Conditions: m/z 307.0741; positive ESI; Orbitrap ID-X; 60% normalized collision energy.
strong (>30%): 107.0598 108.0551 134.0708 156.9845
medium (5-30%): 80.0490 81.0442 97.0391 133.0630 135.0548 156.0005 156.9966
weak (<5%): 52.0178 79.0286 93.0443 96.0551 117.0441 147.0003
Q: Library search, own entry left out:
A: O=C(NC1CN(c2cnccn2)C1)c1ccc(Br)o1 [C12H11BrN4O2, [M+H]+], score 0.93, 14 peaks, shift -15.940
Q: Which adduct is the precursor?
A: [M+H]+
Q: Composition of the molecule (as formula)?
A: C14H12ClFN4O
Q: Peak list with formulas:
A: 134.0708 C7H8N3+; 108.0551 C5H6N3+; 107.0598 C6H7N2+
Q: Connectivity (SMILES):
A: O=C(NC1CN(c2cnccn2)C1)c1cc(F)cc(Cl)c1
